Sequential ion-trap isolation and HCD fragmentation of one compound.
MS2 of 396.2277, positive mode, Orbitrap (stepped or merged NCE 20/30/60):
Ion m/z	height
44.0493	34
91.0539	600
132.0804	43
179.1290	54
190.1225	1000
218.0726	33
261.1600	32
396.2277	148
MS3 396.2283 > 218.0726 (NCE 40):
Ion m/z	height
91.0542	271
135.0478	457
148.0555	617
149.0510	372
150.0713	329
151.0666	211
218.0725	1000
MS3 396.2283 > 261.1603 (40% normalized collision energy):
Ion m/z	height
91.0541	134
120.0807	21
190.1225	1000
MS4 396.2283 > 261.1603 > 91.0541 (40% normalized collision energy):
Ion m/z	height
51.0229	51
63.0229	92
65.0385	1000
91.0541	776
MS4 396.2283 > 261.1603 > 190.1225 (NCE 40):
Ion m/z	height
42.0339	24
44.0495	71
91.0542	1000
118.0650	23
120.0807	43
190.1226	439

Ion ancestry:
C23H30N3O3+ -(C8H9NO)-> C15H21N2O2+ -(C8H14N2O2)-> C7H7+
C23H30N3O3+ -(C8H9NO)-> C15H21N2O2+ -(C3H5NO)-> C12H16NO+
{"adduct": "[M+H]+", "formula": "C23H29N3O3", "smiles": "CC(NC(=O)C(c1ccccc1)N1CCC(O)CC1)C(=O)NCc1ccccc1"}
